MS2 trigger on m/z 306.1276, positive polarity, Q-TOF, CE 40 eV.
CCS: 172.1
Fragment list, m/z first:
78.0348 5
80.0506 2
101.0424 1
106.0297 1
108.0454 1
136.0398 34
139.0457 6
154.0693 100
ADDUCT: [M+H]+
FORMULA: C15H19N3O2S
NAME: N-[2-(4-ethyl-5-methyl-1,3-thiazol-2-yl)ethyl]-2-methoxypyridine-3-carboxamide
SMILES: CCc1nc(CCNC(=O)c2cccnc2OC)sc1C
